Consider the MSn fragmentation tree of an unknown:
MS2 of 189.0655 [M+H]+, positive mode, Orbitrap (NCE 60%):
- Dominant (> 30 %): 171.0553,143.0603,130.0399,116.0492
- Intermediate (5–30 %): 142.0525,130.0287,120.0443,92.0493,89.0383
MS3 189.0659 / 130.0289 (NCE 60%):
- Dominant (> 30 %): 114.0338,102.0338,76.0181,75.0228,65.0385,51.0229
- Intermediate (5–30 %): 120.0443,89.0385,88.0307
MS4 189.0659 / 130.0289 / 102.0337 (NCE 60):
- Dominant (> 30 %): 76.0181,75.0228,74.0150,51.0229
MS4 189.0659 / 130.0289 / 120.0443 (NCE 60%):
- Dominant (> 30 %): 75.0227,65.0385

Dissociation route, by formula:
C10H9N2O2+, minus C2H5NO gives C8H4NO+, minus CO gives C7H4N+
Formula: C10H8N2O2
Smiles: O=C(O)c1ccccc1-c1ncc[nH]1
Name: 2-(1H-imidazol-2-yl)benzoic acid
